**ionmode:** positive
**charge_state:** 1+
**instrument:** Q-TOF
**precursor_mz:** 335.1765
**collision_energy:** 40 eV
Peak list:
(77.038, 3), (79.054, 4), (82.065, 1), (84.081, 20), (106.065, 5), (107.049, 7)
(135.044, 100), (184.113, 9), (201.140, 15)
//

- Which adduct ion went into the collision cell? [M+H]+
- Formula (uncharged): C21H22N2O2
- Compound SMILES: Cc1ccc(C(=O)N2CCC(c3cc4ccccc4[nH]3)CC2)c(O)c1
- Common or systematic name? 2-[4-(1H-indol-2-yl)piperidine-1-carbonyl]-5-methylphenol
